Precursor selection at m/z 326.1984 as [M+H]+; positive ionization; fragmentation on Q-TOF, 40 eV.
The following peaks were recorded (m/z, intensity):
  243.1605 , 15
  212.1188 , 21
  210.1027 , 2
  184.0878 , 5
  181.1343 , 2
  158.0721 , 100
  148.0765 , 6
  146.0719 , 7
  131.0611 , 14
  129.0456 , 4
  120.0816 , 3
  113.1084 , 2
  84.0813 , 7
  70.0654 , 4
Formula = C18H23N5O
Smiles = C1CC(N(C)C(=O)NCC=C)CCN1c1ncnc2ccccc12
